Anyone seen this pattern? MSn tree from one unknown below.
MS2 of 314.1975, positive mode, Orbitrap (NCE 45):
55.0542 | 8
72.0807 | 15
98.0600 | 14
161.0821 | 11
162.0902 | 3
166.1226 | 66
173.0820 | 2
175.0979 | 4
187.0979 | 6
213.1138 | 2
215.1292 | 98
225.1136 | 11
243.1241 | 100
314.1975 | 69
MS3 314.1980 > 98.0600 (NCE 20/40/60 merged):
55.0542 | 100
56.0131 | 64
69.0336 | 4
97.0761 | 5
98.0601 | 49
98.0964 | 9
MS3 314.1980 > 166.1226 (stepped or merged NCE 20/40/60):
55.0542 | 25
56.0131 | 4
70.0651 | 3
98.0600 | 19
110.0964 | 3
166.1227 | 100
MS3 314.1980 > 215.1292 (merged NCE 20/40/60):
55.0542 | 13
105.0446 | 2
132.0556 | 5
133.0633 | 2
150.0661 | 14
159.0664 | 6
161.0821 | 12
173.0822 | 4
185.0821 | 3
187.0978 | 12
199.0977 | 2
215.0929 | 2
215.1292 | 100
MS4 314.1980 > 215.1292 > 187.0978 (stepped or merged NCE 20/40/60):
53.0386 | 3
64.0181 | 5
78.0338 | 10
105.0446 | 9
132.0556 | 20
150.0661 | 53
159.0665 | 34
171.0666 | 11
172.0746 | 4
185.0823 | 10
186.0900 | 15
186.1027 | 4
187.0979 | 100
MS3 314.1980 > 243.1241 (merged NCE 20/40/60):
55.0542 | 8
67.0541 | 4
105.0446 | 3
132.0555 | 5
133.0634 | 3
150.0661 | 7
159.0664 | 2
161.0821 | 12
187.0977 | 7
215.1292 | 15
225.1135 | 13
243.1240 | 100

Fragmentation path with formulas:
C17H24N5O+ -(C12H16N4)-> C5H8NO+
C17H24N5O+ -(C7H8N4)-> C10H16NO+
C17H24N5O+ -(C5H9NO)-> C12H15N4+ -(C2H4)-> C10H11N4+
C17H24N5O+ -(C4H9N)-> C13H15N4O+
What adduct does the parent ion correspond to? [M+H]+. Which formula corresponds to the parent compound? C17H23N5O. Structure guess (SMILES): Cn1ncc2c(N3CCC(C(=O)N4CCCC4)CC3)ccnc21.
